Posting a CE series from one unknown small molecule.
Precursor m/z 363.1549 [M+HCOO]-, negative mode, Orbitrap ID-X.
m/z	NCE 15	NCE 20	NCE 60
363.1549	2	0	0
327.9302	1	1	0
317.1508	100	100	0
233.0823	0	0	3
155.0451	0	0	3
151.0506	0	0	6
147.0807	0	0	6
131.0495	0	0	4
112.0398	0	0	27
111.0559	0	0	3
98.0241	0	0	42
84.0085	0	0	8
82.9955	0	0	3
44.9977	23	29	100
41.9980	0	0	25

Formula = C17H22N2O4
Name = 2-(2,5-dioxopyrrolidin-1-yl)-N-(2-hydroxy-2-methyl-4-phenylbutyl)acetamide
Smiles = CC(O)(CCc1ccccc1)CNC(=O)CN1C(=O)CCC1=O
